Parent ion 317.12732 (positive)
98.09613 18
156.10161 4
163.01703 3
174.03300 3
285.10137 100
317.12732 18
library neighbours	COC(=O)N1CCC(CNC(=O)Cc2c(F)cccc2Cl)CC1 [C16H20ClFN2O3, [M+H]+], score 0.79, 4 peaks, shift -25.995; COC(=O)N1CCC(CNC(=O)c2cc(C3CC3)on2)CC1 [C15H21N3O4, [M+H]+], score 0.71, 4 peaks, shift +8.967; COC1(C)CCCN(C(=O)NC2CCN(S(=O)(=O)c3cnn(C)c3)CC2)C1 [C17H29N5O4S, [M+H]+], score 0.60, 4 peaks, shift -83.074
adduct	[M+H]+
candidate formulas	C12H20N4O4S (-1.5 ppm), C13H21FN4S2 (+2.8 ppm), C18H15F3N2 (+4.1 ppm), C12H18ClFN6O (-4.5 ppm); 27 CHNOPSFCl formulas within 5 ppm
formula	C12H20N4O4S
fragments	285.10137 C11H17N4O3S+, 174.03300 C5H8N3O2S+, 156.10161 C8H14NO2+, 98.09613 C6H12N+
smiles	COC(=O)N1CCC(CNS(=O)(=O)c2cn(C)cn2)CC1
instrument	Orbitrap ID-X
collision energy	NCE 20%
